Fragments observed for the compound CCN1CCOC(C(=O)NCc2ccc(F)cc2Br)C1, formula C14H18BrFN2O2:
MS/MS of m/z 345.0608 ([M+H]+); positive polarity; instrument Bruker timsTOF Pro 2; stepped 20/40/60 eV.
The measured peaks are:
medium [5 to 30%]:
120.0810
strong [over 30%]:
98.0595 [C5H8NO+]; 156.1320; 156.1379
